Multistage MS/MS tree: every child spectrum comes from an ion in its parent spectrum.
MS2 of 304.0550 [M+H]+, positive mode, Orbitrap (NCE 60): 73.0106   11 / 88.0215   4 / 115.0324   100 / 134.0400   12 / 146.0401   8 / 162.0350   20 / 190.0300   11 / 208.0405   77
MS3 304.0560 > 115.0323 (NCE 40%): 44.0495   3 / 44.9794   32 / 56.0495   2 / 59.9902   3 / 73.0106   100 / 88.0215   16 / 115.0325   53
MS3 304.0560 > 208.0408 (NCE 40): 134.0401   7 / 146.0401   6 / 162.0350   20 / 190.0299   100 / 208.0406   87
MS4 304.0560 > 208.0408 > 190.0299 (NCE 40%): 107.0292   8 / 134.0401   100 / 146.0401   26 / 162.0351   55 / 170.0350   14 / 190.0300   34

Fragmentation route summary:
C14H11FN3O2S+ -(C10H4FNO2)-> C4H7N2S+
From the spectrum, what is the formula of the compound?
C14H10FN3O2S
Give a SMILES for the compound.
Cc1cnc(NC(=O)c2c[nH]c3c(F)cccc3c2=O)s1
